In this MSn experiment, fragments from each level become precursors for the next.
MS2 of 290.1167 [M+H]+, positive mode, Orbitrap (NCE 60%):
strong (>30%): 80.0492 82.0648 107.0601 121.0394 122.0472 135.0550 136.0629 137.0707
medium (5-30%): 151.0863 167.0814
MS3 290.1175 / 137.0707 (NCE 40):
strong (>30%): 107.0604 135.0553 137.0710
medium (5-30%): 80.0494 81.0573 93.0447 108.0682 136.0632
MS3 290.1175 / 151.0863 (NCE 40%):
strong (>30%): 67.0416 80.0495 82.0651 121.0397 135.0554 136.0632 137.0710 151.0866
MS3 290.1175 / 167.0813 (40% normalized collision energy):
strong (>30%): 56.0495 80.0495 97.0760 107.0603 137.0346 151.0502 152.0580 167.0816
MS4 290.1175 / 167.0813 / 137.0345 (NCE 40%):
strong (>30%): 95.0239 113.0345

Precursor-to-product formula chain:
C11H20N3O4S+, minus C4H11NO3S gives C7H9N2O+
C11H20N3O4S+, minus C3H9NO3S gives C8H11N2O+
C11H20N3O4S+, minus C3H9NO2S gives C8H11N2O2+, minus C2H6 gives C6H5N2O2+
FORMULA	C11H19N3O4S
SMILES	CCNS(=O)(=O)c1cc(OC)ncc1NCCOC
